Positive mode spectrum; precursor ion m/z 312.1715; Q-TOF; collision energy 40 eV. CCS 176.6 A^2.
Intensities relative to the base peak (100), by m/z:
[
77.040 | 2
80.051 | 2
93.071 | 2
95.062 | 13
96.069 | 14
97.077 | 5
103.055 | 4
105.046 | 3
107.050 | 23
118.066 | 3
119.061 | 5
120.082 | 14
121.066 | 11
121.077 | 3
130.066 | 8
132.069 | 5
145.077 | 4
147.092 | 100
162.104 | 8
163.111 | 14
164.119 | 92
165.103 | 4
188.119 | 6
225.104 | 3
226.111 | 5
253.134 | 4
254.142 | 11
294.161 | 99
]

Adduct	[M+H]+
Neutral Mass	311.1634
Precursor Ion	C18H22N3O2+
Fragments	294.161 C18H20N3O+; 164.119 C9H14N3+; 147.092 C9H11N2+
Neutral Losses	H2O (water) to 294.161
Formula	C18H21N3O2
Rdbe	10
Smiles	C(CC(=O)Nc1ccc(N2CCCC2)cn1)c1ccccc1O
